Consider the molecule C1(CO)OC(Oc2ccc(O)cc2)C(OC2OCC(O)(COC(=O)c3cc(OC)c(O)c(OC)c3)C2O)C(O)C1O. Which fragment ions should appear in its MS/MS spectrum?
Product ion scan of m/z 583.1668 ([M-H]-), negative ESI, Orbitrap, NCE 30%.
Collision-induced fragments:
strong (>30%): 197.0450
medium (5-30%): 137.0241 153.0555
